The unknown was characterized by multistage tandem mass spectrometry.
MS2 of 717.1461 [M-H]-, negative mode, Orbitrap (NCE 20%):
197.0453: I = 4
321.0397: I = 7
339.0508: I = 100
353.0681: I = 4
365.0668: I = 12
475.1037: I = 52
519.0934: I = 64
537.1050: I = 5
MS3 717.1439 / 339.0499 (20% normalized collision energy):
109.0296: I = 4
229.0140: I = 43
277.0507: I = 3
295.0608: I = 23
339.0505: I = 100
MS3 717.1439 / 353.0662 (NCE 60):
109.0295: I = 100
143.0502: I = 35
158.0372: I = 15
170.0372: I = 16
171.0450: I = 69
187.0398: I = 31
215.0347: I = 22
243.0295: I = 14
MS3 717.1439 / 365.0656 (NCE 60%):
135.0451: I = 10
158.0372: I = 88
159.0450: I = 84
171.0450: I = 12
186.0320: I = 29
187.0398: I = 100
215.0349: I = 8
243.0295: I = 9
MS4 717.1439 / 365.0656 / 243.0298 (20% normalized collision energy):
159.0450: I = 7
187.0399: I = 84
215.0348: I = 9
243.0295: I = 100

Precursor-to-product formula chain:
C36H29O16-, minus C18H18O9 gives C18H11O7-
C36H29O16-, minus C17H16O9 gives C19H13O7-
C36H29O16-, minus C16H16O9 gives C20H13O7-, minus C7H6O2 gives C13H7O5-
FORMULA: C36H30O16
CLASS: Aryltetralin lignans
NP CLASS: Shikimates and Phenylpropanoids; Lignans; Neolignans
SMILES: O=C(OC(Cc1ccc(O)c(O)c1)C(=O)O)C1=Cc2cc(O)c(O)cc2C(c2ccc(O)c(O)c2)C1C(=O)OC(Cc1ccc(O)c(O)c1)C(=O)O
NAME: Rabdosiin
REPORTED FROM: Arnebia euchroma, Salvia yunnanensis, Lithospermum erythrorhizon, Isodon japonicus
